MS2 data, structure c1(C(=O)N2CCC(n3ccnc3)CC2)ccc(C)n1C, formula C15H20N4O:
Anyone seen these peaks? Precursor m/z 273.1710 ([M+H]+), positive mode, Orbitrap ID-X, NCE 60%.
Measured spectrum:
53.038;4 = C4H5+, 67.054;8 = C5H7+, 94.065;8 = C6H8N+, 108.081;4 = C7H10N+, 122.060;100 = C7H8NO+
